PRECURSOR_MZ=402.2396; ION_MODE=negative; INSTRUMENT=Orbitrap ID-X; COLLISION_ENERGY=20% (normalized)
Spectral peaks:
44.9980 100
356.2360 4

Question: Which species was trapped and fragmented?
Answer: [M+HCOO]-
Question: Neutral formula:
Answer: C21H31N3O2
Question: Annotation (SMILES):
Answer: C(=O)(NCc1ccccn1)C1CCC(NC(=O)CC2CCCCC2)CC1
